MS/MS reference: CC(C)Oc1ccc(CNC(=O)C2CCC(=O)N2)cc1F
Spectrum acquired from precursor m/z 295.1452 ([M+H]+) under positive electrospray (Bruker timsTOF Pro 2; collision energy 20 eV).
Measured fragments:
**large (> 30 %)** 125.0397 [C7H6FO+]
**medium (5–30 %)** 113.0727 [C5H9N2O+] 167.0872 [C10H12FO+]
**small (≤ 5 %)** 105.0331 [C7H5O+] 105.0362 167.0842
